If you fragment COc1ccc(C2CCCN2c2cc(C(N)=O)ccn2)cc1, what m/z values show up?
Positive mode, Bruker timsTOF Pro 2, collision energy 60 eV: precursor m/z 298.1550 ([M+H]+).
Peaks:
91.0554 (999, C7H7+), 121.0657 (917, C8H9O+), 121.0405 (905, C6H5N2O+), 131.0500 (878, C9H7O+), 103.0554 (632, C8H7+), 128.0630 (616, C10H8+), 146.0741 (456, C8H8N3+), 190.0982 (370, C10H12N3O+), 175.0748 (350), 77.0397 (345, C6H5+), 115.0552 (325, C9H7+), 129.0698 (313, C10H9+)
